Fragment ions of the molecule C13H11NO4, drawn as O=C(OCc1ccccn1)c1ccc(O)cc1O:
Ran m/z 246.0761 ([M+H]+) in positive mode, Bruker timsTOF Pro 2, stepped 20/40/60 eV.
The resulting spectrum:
65.039 6 C5H5+
68.998 3
81.034 22 C5H5O+
92.050 76 C6H6N+
109.029 4 C6H5O2+
110.060 100 C6H8NO+
137.024 68 C7H5O3+
